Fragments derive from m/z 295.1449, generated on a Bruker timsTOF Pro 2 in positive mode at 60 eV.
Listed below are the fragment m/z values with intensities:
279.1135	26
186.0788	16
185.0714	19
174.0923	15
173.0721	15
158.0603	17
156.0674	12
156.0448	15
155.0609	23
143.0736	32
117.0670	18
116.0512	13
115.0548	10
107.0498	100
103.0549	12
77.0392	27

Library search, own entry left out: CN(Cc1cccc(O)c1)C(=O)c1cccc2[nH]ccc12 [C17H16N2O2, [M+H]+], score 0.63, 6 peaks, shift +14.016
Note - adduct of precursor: [M+H]+
Which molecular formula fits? C18H18N2O2
Which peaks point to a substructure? 107.0498 = hydroxybenzyl, 77.0392 = phenyl
Functional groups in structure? phenol; benzene ring; pyrimidine
Identity: 2-[(4-hydroxyphenyl)methyl]-6-(propan-2-yl)-3,4-dihydroquinazolin-4-one
Propose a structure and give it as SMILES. CC(C)c1ccc2nc(Cc3ccc(O)cc3)[nH]c(=O)c2c1
